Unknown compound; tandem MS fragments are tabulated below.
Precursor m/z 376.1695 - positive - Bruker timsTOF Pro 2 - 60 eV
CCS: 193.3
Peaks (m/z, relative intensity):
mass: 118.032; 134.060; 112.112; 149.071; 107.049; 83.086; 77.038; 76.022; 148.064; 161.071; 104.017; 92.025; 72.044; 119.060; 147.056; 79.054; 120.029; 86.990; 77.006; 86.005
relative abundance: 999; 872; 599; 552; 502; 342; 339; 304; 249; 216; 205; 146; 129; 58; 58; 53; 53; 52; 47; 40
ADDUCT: [M+H]+
FORMULA: C19H25N3O3S
GROUPS: amide, methoxy, thioether, benzene ring
SMILES: COc1cccc(-c2noc(CSCC(=O)N(C)C3CCCCC3)n2)c1
